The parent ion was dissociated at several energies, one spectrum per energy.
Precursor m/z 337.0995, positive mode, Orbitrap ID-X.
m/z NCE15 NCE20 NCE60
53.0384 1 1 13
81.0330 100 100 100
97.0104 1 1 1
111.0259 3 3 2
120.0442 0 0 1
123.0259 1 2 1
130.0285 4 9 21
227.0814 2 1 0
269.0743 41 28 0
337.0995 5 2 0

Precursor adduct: [M+H]+
Give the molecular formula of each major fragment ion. 269.0743 C15H13N2OS+; 130.0285 C8H4NO+; 81.0330 C5H5O+; 53.0384 C4H5+
Best-fit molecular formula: C19H16N2O2S
Tentative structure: N#Cc1cccc(C(=O)N(CCc2cccs2)Cc2ccco2)c1
